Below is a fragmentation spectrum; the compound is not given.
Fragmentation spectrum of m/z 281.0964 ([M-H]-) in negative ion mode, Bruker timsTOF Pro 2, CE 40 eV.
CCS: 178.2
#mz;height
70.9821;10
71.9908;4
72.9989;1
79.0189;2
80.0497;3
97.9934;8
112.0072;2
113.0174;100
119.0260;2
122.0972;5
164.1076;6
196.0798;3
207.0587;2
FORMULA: C13H18N2O3S
SMILES: CC1(C)C(C(=O)NCc2nc(C(=O)O)cs2)C1(C)C
